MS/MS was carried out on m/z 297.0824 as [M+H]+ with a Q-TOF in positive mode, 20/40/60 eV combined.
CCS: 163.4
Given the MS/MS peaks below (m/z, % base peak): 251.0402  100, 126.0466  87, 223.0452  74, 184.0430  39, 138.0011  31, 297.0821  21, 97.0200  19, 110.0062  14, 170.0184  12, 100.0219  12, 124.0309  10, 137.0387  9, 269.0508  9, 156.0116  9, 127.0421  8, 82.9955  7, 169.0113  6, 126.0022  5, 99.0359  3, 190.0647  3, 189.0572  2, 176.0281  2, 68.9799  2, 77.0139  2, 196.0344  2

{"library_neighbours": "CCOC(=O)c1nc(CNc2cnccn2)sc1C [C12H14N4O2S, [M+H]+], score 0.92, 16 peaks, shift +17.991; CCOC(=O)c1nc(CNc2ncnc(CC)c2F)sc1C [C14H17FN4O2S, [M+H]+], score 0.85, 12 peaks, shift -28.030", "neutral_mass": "296.0743", "formula": "C12H13FN4O2S", "fragments": "251.0402 C10H8FN4OS+; 223.0452 C9H8FN4S+; 184.0430 C8H10NO2S+; 138.0011 C6H4NOS+; 126.0466 C5H5FN3+", "smiles": "CCOC(=O)c1nc(CNc2cc(F)ncn2)sc1C"}
